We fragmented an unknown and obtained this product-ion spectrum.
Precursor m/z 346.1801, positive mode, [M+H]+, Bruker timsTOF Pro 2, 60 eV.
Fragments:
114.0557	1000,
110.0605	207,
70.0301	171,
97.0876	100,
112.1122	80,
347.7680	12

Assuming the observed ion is [M+H]+, M is 346.1801 - 1.0073 = 345.1728 Da.
formula_candidates=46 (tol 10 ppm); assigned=C15H27N3O4S; error=+1.7 ppm; rdbe=4
Explaining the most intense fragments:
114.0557 C5H8NO2+, loss of C10H20N2O2S
110.0605 C6H8NO+, loss of C9H20N2O3S
70.0301 C3H4NO+, loss of C12H24N2O3S
Substructure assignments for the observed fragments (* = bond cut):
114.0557 *C(=O)N1CCOCC1
110.0605 *C(=O)N1CCCC(*)C1
Taken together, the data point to N-cyclopentyl-1-(morpholine-4-carbonyl)piperidine-3-sulfonamide (C15H27N3O4S; O=C(N1CCOCC1)N1CCCC(S(=O)(=O)NC2CCCC2)C1).
